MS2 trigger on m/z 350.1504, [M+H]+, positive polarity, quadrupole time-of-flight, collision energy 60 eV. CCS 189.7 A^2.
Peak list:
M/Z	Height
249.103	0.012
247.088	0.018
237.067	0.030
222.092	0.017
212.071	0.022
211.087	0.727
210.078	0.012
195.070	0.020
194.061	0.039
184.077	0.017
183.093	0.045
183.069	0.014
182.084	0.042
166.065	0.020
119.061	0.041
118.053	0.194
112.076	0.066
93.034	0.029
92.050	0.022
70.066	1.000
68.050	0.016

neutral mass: 349.1426
precursor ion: C20H20N3O3+
formula: C20H19N3O3
rdbe: 13
groups: amide, benzene ring, pyrrolidine
smiles: CC(=O)N1CCCC1C(=O)Nc1ccc(-c2nc3ccccc3o2)cc1
name: (2S)-1-acetyl-N-[4-(1,3-benzoxazol-2-yl)phenyl]pyrrolidine-2-carboxamide
